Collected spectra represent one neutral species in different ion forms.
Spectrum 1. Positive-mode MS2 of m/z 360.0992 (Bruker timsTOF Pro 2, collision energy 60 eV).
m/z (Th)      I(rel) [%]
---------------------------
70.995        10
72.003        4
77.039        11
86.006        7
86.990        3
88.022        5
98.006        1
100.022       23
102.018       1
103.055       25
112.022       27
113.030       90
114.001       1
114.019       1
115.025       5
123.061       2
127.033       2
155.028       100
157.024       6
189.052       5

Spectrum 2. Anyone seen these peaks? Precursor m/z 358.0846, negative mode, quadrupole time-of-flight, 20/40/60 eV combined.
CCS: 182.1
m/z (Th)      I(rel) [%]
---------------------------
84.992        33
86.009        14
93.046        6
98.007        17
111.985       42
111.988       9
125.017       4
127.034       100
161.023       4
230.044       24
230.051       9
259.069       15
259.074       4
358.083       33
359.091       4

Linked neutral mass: 359.0919 from 360.0992 as [M+H]+; 359.0919 from 358.0846 as [M-H]-
Formula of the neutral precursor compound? C15H16F3N3O2S
Exercise: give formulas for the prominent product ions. from the [M+H]+ precursor, 155.028 C6H7N2OS+; 113.030 C5H7NS+; 112.022 C5H6NS+; 103.055 C8H7+; 100.022 C4H6NS+
Annotation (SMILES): Cc1ncc(CNC(=O)NC(C)c2ccc(OC(F)(F)F)cc2)s1
Best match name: 3-[(2-methyl-1,3-thiazol-5-yl)methyl]-1-[(1S)-1-[4-(trifluoromethoxy)phenyl]ethyl]urea
